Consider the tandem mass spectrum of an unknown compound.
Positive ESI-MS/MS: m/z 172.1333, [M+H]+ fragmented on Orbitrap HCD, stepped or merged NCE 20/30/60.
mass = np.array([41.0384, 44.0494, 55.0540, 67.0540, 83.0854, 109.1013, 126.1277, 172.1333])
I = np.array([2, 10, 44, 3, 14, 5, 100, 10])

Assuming [M+H]+, what neutral mass results? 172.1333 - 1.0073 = 171.1260 Da.
Which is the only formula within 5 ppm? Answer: C9H17NO2 (+0.6 ppm, RDBE 2).
The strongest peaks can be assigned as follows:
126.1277 C8H16N+, loss of formic acid (or H2O + CO) (CH2O2)
109.1013 C8H13+, loss of CH5NO2
83.0854 C6H11+, loss of C3H7NO2
55.0540 C4H7+, loss of C5H11NO2
44.0494 C2H6N+, loss of C7H12O2
Fragment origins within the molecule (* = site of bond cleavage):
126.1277 *C(N)CC1CCCCC1
109.1013 *C(*)CC1CCCCC1
83.0854 *C1CCCCC1
Into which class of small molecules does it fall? Organic acids and derivatives / Carboxylic acids and derivatives
The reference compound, C1CCCCC1CC(N)C(=O)O, has the formula C9H17NO2.
